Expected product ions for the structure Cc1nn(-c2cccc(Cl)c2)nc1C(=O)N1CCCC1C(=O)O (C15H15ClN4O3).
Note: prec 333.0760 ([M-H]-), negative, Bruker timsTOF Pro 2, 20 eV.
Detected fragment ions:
dominant:
192.0338 [C9H7ClN3-], 289.0858 [C14H14ClN4O-], 333.0756 [C15H14ClN4O3-]
intermediate:
165.0227
minor:
261.0913 [C13H14ClN4-]
